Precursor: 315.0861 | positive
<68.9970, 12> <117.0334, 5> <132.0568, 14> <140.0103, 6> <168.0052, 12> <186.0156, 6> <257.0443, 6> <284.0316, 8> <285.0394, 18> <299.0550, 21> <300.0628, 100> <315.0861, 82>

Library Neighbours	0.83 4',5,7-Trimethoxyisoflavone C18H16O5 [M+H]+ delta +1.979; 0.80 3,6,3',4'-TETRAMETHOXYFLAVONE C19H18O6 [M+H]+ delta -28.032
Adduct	[M+H]+
Formula	C17H14O6
Precursor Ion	C17H15O6+
Fragments	300.0628 C16H12O6+, 299.0550 C16H11O6+, 285.0394 C15H9O6+, 284.0316 C15H8O6+, 257.0443 C14H9O5+
Neutral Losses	CH3 (a methyl radical) to 300.0628
Np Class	Shikimates and Phenylpropanoids; Isoflavonoids
Groups	phenol, methoxy, benzene ring
Smiles	COc1ccc(-c2coc3cc(O)c(OC)c(O)c3c2=O)cc1
Name	Irisolidone
Instrument	Orbitrap ID-X, MSn scans merged into one pseudo-MS2
Collision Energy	merged NCE 20/40/45/60
